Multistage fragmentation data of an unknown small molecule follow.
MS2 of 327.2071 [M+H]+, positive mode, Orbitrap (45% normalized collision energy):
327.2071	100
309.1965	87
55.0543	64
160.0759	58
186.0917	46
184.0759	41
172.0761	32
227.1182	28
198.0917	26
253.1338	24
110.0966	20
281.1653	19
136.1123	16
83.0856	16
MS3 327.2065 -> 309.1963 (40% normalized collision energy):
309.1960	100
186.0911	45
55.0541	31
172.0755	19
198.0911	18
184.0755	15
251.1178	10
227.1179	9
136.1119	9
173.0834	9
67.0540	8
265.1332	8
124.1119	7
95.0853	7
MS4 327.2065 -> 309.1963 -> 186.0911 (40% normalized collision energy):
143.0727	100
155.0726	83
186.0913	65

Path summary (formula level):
C20H27N2O2+ -(H2O)-> C20H25N2O+ -(C8H13N)-> C12H12NO+
What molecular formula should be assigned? C20H26N2O2. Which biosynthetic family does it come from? Alkaloids; Tryptophan alkaloids. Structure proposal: CCC1CN2CCC1CC2C(O)c1ccnc2ccc(OC)cc12. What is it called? Hydroquinine. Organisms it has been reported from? Cinchona calisaya, Cinchona pubescens.
